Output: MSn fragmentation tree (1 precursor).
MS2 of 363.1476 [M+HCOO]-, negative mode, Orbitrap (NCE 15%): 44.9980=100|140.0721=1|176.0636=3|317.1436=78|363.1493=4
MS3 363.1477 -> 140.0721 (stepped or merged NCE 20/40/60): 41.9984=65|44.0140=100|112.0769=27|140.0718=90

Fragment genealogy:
C17H20FN4O4- -(C10H10FN3O2)-> C7H10NO2-
Chemical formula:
C16H19FN4O2
Proposed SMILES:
O=C(Nc1cnn(-c2ccccc2F)c1)NC1CCC(O)CC1
